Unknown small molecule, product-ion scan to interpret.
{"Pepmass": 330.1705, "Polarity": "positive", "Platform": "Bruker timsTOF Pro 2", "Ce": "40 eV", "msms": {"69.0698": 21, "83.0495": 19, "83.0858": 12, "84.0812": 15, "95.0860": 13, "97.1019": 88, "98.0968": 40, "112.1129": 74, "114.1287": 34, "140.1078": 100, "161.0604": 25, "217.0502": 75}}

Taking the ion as [M+H]+, the neutral mass is 330.1705 - 1.0073 = 329.1632 Da.
Of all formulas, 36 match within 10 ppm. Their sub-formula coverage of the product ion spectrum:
C12H23N7O2S -0.5 ppm, 100%
C19H23NO4 +1.6 ppm, 100%
C9H21F2N7O4 +2.8 ppm, 100%
Candidate C19H23NO4 preferred (+1.6 ppm, RDBE 9); candidates such as C12H23N7O2S achieve the same coverage only with more heteroatom kinds.
Fragment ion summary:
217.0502 C12H9O4+, loss of C7H15N
161.0604 C10H9O2+, loss of C9H15NO2
140.1078 C8H14NO+, loss of C11H10O3
114.1287 C7H16N+, loss of C12H8O4
112.1129 C7H14N+, loss of C12H10O4
98.0968 C6H12N+, loss of C13H12O4
97.1019 C7H13+, loss of C12H11NO4
Fragment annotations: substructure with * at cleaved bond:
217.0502 *C(=O)Cc1cc(=O)oc2cc(OC)ccc12
161.0604 *Cc1cc(=O)oc2cc(*)ccc12
140.1078 *C(=O)N1CC(C)CC(C)C1
114.1287 *N1CC(C)CC(C)C1
In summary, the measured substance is COc1ccc2c(CC(=O)N3CC(C)CC(C)C3)cc(=O)oc2c1, of composition C19H23NO4.
